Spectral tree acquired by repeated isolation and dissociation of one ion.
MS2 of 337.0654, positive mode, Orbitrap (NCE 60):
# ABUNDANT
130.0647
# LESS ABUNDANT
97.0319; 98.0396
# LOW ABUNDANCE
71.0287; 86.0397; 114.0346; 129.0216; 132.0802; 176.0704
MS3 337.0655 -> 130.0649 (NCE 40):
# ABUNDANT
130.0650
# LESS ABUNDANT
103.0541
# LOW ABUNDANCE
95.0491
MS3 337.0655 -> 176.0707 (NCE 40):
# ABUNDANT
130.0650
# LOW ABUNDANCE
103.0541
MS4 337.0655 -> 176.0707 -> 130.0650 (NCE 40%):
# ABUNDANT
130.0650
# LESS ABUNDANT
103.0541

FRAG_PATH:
C15H14FN2O4S+ -(C6H6FNO4S)-> C9H8N+
C15H14FN2O4S+ -(C5H4FNO2S)-> C10H10NO2+ -(CH2O2)-> C9H8N+
Q: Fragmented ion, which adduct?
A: [M+H]+
Q: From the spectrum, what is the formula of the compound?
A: C15H13FN2O4S
Q: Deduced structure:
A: O=C(O)C1Cc2ccccc2CN1S(=O)(=O)c1cncc(F)c1
